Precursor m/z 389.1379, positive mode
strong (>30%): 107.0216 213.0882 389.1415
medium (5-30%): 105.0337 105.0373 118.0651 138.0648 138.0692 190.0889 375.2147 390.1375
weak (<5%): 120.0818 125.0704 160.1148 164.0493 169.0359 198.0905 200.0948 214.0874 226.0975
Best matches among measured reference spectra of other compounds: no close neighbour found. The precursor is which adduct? [M+Na]+. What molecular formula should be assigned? C20H19FN4O2. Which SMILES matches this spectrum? O=C1NCCN1Cc1ccccc1NCc1ncc(-c2cccc(F)c2)o1. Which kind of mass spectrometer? Bruker timsTOF Pro 2. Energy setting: 40 eV. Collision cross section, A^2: 194.7.
